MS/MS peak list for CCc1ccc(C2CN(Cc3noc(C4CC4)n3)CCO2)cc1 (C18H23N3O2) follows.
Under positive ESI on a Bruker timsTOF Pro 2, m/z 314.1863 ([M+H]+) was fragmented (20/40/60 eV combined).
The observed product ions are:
over 30%: 204.1396 [C13H18NO+]
5 to 30%: 91.0550 [C7H7+] / 105.0709 [C8H9+] / 117.0709 [C9H9+] / 119.0866 [C9H11+] / 130.0664 [C9H8N+] / 131.0790 / 133.1021 [C10H13+] / 144.0820 [C10H10N+] / 146.0976 [C10H12N+] / 158.0976 [C11H12N+] / 159.1049 [C11H13N+] / 166.0986 [C8H12N3O+] / 174.0922 [C11H12NO+] / 229.1342 / 246.1611 [C14H20N3O+] / 314.1871 [C18H24N3O2+]
